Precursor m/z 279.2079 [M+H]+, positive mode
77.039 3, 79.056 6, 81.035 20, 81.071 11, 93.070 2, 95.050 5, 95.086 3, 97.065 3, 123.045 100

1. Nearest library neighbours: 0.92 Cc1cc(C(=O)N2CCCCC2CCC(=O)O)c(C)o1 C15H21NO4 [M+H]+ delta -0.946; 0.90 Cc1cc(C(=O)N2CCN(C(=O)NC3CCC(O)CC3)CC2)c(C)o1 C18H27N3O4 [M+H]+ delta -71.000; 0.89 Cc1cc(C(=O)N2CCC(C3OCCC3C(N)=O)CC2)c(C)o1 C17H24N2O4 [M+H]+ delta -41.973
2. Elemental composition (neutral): C16H26N2O2
3. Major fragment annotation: 123.045 C7H7O2+; 95.050 C6H7O+; 81.071 C6H9+; 81.035 C5H5O+; 79.056 C6H7+
4. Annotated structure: Cc1cc(C(=O)NC2CC(C)(C)NC(C)(C)C2)c(C)o1
5. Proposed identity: 2,5-dimethyl-N-(2,2,6,6-tetramethylpiperidin-4-yl)furan-3-carboxamide
6. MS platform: Bruker timsTOF Pro 2
7. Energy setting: 60 eV
